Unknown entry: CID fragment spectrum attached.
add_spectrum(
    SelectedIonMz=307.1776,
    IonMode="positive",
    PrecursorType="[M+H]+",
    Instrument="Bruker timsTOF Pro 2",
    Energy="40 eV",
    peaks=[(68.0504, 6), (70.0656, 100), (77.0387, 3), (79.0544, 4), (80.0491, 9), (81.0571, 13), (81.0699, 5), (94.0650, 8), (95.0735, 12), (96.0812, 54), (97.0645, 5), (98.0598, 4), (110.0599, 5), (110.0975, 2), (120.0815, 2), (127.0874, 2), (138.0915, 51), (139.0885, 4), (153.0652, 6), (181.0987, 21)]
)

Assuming [M+H]+, subtracting the adduct gives 307.1776 - 1.0073 = 306.1703 Da for the neutral.
Note: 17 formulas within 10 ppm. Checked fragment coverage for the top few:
C15H22N4O3 +3.7 ppm, 100%
C13H19FN8 -4.4 ppm, 92%
C10H23ClN8O +6.5 ppm, 98%
C9H23N8O2P +7.1 ppm, 100%
C10H20F2N8O -8.1 ppm, 100%
Parsimony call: C15H22N4O3 (+3.7 ppm, RDBE 7) beats C9H23N8O2P, which covers the fragments equally but needs more heteroatom kinds.
Interpretation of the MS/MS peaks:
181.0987 C9H13N2O2+, loss of C6H10N2O
138.0915 C8H12NO+, loss of C7H11N3O2
96.0812 C6H10N+, loss of C9H13N3O3
95.0735 C6H9N+, loss of C9H14N3O3
81.0571 C5H7N+, loss of C10H16N3O3
80.0491 C5H6N+, loss of C10H17N3O3
70.0656 C4H8N+, loss of C11H15N3O3
Rough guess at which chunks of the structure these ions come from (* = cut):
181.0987 *C(=O)NC(CC)c1c(C)noc1C
138.0915 *C(CC)c1c(C)noc1C
70.0656 *CN(*)C1CC1
Match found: C15H22N4O3 / CCC(NC(=O)N1CC(=O)N(C2CC2)C1)c1c(C)noc1C
